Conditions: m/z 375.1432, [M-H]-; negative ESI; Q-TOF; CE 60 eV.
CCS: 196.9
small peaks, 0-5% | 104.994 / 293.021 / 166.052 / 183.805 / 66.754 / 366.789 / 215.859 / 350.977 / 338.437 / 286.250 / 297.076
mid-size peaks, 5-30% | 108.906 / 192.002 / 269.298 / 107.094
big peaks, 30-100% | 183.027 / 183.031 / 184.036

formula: C19H19F3N4O
rdbe: 11
groups: amide, benzene ring, indole, pyrrolidine, pyrazole, trifluoromethyl
smiles: Cc1nn(C)cc1C1CCCN1C(=O)c1cc2ccc(C(F)(F)F)cc2[nH]1
